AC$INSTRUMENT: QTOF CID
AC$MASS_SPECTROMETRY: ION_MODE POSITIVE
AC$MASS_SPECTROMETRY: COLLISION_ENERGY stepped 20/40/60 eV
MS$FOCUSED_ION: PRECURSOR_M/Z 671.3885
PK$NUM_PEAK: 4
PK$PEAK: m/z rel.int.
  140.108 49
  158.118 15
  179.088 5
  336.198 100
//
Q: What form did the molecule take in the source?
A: [2M+H]+
Q: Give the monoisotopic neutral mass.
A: 335.1897
Q: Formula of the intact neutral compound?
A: C19H26FNO3
Q: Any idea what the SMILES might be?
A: CC(CC(=O)N1CCCC(CCC(=O)O)C1)Cc1cccc(F)c1
